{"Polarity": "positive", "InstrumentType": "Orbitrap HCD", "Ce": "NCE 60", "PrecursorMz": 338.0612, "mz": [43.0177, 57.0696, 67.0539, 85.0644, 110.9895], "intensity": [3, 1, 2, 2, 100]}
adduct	[M+H]+
formula	C16H16ClNO3S
groups	amide; benzene ring; thiophene; aryl chloride
smiles	O=C(Nc1cc(Cl)ccc1OCC1CCCO1)c1cccs1
name	N-[5-chloro-2-(tetrahydro-2-furanylmethoxy)phenyl]-2-thiophenecarboxamide
